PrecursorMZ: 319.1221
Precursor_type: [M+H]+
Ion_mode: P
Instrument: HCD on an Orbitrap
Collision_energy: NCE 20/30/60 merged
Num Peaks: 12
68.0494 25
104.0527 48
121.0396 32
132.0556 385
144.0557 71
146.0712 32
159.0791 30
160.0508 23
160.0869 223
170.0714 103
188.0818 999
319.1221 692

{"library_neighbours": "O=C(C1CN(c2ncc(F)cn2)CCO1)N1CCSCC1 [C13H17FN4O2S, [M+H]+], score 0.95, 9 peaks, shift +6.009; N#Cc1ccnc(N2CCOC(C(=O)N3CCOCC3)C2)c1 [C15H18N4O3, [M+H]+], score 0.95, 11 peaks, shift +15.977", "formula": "C15H18N4O2S", "rdbe": "9", "smiles": "N#Cc1cccc(N2CCOC(C(=O)N3CCSCC3)C2)n1"}
